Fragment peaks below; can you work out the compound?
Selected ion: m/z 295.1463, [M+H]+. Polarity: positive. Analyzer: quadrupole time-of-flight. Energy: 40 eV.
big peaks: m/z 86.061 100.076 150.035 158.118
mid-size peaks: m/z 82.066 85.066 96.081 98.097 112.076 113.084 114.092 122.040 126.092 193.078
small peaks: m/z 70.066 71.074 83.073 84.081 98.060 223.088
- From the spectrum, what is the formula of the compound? C15H19FN2O3
- Functional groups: methoxy, tertiary amine, benzene ring, morpholine, aryl fluoride
- 2D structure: n1c(CN2CCOC(C)(COC)C2)oc2ccc(F)cc12
